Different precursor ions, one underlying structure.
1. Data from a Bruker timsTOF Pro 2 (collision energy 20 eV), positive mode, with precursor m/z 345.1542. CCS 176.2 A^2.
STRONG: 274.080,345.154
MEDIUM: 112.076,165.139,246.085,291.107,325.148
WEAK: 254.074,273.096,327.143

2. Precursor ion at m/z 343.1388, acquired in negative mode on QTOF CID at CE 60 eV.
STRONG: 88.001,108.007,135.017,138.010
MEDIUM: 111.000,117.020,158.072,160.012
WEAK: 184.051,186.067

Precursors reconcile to 344.1469 from 345.1542 as [M+H]+; 344.1461 from 343.1388 as [M-H]-.
FORMULA: C15H19F3N4O2
FRAGMENTS: from the [M+H]+ precursor, 325.148 C15H19F2N4O2+; 274.080 C11H11F3N3O2+; 246.085 C10H11F3N3O+; 165.139 C10H17N2+; 112.076 C6H10NO+
SMILES: O=C(NCC1CC1)C1CCCN(C(=O)c2[nH]ncc2C(F)(F)F)C1
NAME: N-(cyclopropylmethyl)-1-[4-(trifluoromethyl)-1H-pyrazole-5-carbonyl]piperidine-3-carboxamide
